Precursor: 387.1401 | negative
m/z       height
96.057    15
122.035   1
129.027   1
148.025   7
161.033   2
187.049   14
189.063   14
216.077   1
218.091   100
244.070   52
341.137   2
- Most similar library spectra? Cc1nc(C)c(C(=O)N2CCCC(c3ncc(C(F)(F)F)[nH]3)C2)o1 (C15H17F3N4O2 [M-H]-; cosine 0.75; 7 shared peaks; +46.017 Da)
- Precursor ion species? [M+HCOO]-
- Provide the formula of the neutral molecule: C14H17F3N6O
- Assign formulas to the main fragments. 244.070 C10H9F3N3O-, 218.091 C9H11F3N3-, 189.063 C8H8F3N2-, 187.049 C8H6F3N2-, 96.057 C4H6N3-
- Total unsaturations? 8
- What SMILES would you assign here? Cn1cc(NC(=O)NCC2CCc3nc(C(F)(F)F)cn3C2)cn1
- Can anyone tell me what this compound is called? 3-(1-methyl-1H-pyrazol-4-yl)-1-{[2-(trifluoromethyl)-5H,6H,7H,8H-imidazo[1,2-a]pyridin-6-yl]methyl}urea
- MS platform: Bruker timsTOF Pro 2
- Energy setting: 40 eV
- Collision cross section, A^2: 193.0
